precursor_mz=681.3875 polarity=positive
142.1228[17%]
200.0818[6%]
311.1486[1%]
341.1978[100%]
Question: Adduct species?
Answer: [2M+H]+
Question: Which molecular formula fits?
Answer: C19H24N4O2
Question: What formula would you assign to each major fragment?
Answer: 341.1978 C19H25N4O2+, 200.0818 C11H10N3O+, 142.1228 C8H16NO+
Question: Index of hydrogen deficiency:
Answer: 10
Question: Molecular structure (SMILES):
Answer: c1(-c2c(NC(=O)N3CCOCC4(CCC4)C3)cnn2C)ccccc1
Question: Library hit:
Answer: N-(1-methyl-5-phenyl-1H-pyrazol-4-yl)-6-oxa-9-azaspiro[3.6]decane-9-carboxamide
Question: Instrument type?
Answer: Bruker timsTOF Pro 2
Question: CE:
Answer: 40 eV
Question: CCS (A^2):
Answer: 264.2
